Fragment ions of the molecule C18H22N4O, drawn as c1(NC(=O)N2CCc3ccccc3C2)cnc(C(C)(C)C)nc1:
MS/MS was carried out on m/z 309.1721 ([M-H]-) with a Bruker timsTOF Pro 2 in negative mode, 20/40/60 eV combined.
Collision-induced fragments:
High (above 30% of base peak): m/z 150.104, 309.173
Mid (5-30%): m/z 134.073, 135.080, 176.083
